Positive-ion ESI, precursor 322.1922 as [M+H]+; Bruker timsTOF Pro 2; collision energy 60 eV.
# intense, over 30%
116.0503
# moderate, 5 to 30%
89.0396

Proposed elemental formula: C20H23N3O
Compound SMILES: Cc1cc(C)c(NC(=O)CN(C)Cc2ccc(C#N)cc2)c(C)c1
